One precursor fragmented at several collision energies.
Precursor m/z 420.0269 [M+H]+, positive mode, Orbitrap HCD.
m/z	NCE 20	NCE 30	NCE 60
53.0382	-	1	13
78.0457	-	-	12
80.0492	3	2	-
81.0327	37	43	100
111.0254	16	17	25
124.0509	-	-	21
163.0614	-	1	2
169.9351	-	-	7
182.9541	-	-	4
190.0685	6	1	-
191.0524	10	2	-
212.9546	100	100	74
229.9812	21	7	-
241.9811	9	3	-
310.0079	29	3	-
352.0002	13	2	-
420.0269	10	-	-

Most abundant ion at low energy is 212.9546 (C8H6BrO2+); at high energy it is 81.0327 (C5H5O+).
Fragments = 352.0002 C15H15BrNO2S+, 310.0079 C13H13BrNO3+, 229.9812 C8H9BrNO2+, 212.9546 C8H6BrO2+, 111.0254 C6H7S+, 81.0327 C5H5O+, 78.0457 C6H6+, 53.0382 C4H5+
Formula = C19H18BrNO3S
Smiles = COc1ccc(Br)c(C(=O)N(CCc2cccs2)Cc2ccoc2)c1
